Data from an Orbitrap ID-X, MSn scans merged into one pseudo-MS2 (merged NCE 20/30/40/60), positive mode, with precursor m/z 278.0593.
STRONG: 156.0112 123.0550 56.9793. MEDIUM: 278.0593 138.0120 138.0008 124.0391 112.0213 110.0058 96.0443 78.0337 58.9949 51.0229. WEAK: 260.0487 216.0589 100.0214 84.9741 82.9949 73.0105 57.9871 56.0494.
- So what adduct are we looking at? [M+H]+
- Calc. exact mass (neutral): 277.0521
- Which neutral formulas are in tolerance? C12H11N3O3S (-0.3 ppm), C15H7F4N (+2.0 ppm), C20H7NO (-2.7 ppm), C9H12FN3O4S (-4.4 ppm); 23 CHNOPSFCl formulas within 5 ppm
- Which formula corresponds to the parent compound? C12H11N3O3S
- Give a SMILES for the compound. O=C(O)c1csc(CCNC(=O)c2ccccn2)n1
